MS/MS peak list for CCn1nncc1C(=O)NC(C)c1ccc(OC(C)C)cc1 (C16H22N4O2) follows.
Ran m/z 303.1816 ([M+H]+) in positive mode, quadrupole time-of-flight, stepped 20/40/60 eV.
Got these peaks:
68.013   14 [C3H2NO+],
77.039   15 [C6H5+],
85.040   9,
91.055   9 [C7H7+],
93.071   8 [C7H9+],
96.020   3 [C3H2N3O+],
103.055   13 [C8H7+],
113.046   9 [C3H5N4O+],
121.066   59 [C8H9O+],
141.078   100 [C5H9N4O+],
163.113   8 [C11H15O+],
303.182   33 [C16H23N4O2+]
CCS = 183.7
